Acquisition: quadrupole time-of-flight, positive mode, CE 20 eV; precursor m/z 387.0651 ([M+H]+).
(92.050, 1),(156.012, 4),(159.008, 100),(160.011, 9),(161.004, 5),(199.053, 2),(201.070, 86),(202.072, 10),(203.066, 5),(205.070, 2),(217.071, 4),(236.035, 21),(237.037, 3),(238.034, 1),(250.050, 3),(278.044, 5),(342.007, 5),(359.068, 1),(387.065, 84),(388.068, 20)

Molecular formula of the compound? C16H16F2N2O3S2. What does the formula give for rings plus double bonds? 9. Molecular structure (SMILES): CN(C)S(=O)(=O)c1cccc(NC(=O)CSc2ccc(F)cc2F)c1.
